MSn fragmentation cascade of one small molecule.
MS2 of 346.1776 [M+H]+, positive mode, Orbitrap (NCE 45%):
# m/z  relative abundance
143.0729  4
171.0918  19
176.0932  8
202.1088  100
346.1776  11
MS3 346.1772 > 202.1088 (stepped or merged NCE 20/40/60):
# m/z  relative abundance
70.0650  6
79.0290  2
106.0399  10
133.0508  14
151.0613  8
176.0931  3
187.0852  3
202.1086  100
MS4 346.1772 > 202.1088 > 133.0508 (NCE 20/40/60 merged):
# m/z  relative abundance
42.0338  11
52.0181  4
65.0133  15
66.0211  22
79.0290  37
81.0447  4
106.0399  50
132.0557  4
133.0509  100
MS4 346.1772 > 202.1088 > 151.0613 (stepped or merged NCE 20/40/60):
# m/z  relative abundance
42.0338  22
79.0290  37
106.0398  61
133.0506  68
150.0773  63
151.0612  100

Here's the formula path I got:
C19H20N7+ -(C9H8N2)-> C10H12N5+ -(C4H7N)-> C6H5N4+
Anyone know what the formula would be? C19H19N7
Write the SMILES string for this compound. Cn1cnc2ncnc(N3CCN(c4ccnc5ccccc45)CC3)c21
